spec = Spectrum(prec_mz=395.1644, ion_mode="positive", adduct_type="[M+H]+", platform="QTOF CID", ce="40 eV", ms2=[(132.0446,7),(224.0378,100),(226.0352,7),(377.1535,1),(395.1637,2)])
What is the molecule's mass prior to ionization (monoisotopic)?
394.1562
Which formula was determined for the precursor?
C19H27N2O5S+
List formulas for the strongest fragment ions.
224.0378 C10H10NO3S+, 132.0446 C8H6NO+
What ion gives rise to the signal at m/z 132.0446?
C8H6NO+
The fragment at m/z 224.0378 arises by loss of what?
C9H17NO2
Candidate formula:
C19H26N2O5S
Number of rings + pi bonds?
8
Structural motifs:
amide, aniline nitrogen, sulfonamide, benzene ring, morpholine
Which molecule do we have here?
2-(4-{2-methyl-1,9-dioxa-4-azaspiro[5.5]undecane-4-carbonyl}phenyl)-1lambda6,2-thiazolidine-1,1-dione
Resolved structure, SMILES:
C1COCCC12CN(C(=O)c1ccc(N3CCCS3(=O)=O)cc1)CC(C)O2
